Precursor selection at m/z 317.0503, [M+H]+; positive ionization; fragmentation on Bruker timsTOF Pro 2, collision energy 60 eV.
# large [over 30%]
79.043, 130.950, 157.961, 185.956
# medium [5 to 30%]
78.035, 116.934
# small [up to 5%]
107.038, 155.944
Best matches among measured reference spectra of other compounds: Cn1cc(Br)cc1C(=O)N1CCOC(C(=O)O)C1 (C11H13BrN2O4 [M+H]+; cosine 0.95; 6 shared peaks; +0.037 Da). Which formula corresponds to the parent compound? C12H17BrN2O3. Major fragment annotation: 185.956 C6H5BrNO+; 157.961 C5H5BrN+; 79.043 C5H5N+. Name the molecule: [(2S,4S)-1-(4-bromo-1-methyl-1H-pyrrole-2-carbonyl)-4-methoxypyrrolidin-2-yl]methanol. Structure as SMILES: COC1CC(CO)N(C(=O)c2cc(Br)cn2C)C1.
